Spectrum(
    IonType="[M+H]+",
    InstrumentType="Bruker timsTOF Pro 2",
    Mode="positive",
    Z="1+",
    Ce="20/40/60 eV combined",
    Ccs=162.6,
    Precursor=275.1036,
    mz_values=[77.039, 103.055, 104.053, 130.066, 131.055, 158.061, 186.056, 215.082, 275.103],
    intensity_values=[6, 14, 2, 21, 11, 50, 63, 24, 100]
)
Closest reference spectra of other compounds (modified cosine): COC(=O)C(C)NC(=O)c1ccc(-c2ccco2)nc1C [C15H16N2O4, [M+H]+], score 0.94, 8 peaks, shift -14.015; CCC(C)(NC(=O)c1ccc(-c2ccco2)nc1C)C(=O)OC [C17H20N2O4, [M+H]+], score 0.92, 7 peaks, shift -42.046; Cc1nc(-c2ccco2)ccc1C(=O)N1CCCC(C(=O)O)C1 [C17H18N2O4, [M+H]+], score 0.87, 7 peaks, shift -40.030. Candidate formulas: C17H13F3 (-2.2 ppm), C14H14N2O4 (+3.5 ppm), C9H12F2N6O2 (-9.7 ppm); 33 CHNOPSFCl formulas within 10 ppm. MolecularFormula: C14H14N2O4. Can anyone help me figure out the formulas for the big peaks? 215.082 C12H11N2O2+, 186.056 C11H8NO2+, 158.061 C10H8NO+. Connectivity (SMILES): COC(=O)CNC(=O)c1ccc(-c2ccco2)nc1C.
